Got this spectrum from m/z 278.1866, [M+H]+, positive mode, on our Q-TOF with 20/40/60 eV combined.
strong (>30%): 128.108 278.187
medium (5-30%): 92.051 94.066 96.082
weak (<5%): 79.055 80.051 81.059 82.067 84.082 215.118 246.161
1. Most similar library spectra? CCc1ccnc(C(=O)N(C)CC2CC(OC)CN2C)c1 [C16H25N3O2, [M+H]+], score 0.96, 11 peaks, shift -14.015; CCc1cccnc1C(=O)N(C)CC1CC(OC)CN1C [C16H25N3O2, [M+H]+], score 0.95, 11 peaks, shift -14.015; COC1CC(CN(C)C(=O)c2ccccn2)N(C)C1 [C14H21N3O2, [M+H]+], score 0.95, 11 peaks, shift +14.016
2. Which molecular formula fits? C15H23N3O2
3. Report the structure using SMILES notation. COC1CC(CN(C)C(=O)c2ncccc2C)N(C)C1
